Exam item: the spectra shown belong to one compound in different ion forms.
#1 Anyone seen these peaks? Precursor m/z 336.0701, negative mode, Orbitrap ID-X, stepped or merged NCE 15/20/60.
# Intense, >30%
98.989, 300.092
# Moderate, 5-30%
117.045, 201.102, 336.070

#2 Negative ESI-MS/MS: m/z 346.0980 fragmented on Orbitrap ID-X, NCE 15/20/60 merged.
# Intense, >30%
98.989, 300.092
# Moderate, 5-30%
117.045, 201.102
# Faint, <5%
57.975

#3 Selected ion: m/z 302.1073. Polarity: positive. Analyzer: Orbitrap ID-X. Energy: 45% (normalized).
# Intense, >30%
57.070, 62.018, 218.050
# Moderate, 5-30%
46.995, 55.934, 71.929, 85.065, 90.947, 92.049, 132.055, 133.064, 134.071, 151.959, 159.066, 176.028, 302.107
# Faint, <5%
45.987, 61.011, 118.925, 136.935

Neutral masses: 301.1007 from 336.0701 as [M+Cl]-, 301.0998 from 346.0980 as [M+HCOO]-, 301.1000 from 302.1073 as [M+H]+.
FORMULA	C14H15N5OS
FRAGMENTS	from the [M+H]+ precursor, 218.050 C9H8N5S+, 92.049 C6H6N+, 85.065 C5H9O+, 57.070 C4H9+
SMILES	CC(C)CC(=O)Nc1cccc(-c2nn3cnnc3s2)c1
